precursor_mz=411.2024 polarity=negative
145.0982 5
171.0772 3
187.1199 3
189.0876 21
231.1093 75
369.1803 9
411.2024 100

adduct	[M-H]-
formula	C22H28N4O4
smiles	NC(N)=NCCCC(NC(=O)COCC(c1ccccc1)c1ccccc1)C(=O)O
instrument	Orbitrap ID-X
collision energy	NCE 20%
